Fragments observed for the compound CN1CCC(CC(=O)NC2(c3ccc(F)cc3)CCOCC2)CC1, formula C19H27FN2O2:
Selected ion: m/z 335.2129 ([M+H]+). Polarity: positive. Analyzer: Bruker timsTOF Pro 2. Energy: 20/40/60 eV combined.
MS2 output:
96.081,13 = C6H10N+
101.039,3 = C8H5+
103.055,3
109.046,31 = C7H6F+
121.045,18 = C8H6F+
123.061,11 = C8H8F+
135.061,10 = C9H8F+
140.108,21 = C8H14NO+
146.053,5 = C10H7F+
149.077,22 = C10H10F+
151.056,3 = C9H8FO+
157.134,20 = C8H17N2O+
161.077,5 = C11H10F+
179.088,20 = C11H12FO+
335.214,100 = C19H28FN2O2+
Ion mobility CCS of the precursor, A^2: 176.3
